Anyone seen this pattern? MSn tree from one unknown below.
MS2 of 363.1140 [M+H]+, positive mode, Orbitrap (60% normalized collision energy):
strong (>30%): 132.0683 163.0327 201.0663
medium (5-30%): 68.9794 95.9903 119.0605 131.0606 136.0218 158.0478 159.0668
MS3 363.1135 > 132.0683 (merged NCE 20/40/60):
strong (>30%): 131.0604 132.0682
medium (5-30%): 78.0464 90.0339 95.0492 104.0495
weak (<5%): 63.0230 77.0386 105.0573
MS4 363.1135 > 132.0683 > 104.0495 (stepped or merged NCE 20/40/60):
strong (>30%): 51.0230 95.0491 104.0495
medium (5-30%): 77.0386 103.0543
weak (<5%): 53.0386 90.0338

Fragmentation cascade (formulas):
C17H15N8S+ -(C9H7N6S)-> C8H8N2+ -(CH2N)-> C7H6N+
1. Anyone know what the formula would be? C17H14N8S
2. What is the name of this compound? c-Met inhibitor 1
3. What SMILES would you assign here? Cn1cc(-c2ccc3nnc(Sc4ccc5nn(C)cc5c4)n3n2)cn1
